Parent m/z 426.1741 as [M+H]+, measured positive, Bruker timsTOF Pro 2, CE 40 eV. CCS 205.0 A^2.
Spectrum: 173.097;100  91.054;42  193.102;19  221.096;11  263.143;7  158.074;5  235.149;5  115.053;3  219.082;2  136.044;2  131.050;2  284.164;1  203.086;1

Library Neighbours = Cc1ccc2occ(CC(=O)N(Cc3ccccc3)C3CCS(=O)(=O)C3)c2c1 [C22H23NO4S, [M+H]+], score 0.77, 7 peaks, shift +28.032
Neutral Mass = 425.1661
Formula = C24H27NO4S
Fragments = 173.097 C12H13O+; 158.074 C11H10O+; 91.054 C7H7+
Diagnostic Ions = 91.054 = benzyl/tropylium
Smiles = CC(C)c1ccc2occ(CC(=O)N(Cc3ccccc3)C3CCS(=O)(=O)C3)c2c1
